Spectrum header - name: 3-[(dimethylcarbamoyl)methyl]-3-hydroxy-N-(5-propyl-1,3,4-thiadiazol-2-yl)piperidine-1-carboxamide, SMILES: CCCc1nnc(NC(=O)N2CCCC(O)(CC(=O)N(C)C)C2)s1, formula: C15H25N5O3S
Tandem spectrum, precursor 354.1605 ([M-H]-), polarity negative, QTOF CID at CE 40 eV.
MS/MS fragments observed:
MZ = { 86.061,102.039,123.057,165.055,166.062,190.063,235.120,267.093 };
height = { 4,8,15,9,100,7,8,11 };
assignment = ["C4H8NO-","","C6H7N2O-","","C7H8N3O2-","","","C11H15N4O2S-"]
